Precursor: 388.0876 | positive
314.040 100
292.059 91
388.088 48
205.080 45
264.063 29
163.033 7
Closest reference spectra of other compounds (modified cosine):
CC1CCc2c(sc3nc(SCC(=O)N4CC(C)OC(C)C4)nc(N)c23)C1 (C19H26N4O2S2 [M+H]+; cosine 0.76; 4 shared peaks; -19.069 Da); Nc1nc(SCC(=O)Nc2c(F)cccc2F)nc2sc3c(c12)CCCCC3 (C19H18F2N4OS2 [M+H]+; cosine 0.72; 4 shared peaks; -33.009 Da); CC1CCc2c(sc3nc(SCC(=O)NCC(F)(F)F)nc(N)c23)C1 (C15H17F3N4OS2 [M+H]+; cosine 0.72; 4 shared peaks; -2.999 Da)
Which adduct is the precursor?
[M+Na]+
Neutral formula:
C15H19N5O2S2
Annotation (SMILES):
CNC(=O)NC(=O)CSc1nc(N)c2c3c(sc2n1)CC(C)CC3
Which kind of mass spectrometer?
Bruker timsTOF Pro 2
CE:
stepped 20/40/60 eV
CCS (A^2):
198.3
